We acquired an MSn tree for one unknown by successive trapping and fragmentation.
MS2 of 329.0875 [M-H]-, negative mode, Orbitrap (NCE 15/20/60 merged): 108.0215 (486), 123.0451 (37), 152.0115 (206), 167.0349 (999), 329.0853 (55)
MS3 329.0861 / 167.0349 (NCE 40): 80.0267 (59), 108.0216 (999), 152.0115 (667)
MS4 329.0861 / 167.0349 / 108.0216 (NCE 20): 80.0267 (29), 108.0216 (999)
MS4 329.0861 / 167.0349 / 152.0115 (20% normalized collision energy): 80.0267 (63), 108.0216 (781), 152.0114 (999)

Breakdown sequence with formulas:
C14H17O9-, minus C6H10O5 gives C8H7O4-, minus C2H3O2 gives C6H4O2-
C14H17O9-, minus C6H10O5 gives C8H7O4-, minus CH3 gives C7H4O4-
Question: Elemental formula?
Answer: C14H18O9
Question: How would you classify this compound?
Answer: Phenylpropanoids and polyketides > Tannins > Hydrolyzable tannins
Question: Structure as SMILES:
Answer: COc1cc(C(=O)O)ccc1OC1OC(CO)C(O)C(O)C1O
Question: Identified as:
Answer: VANILLIC ACID 4-BETA-D-GLUCOSIDE
Question: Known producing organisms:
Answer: Picea glauca, Picea abies, Larix kaempferi, Larix decidua
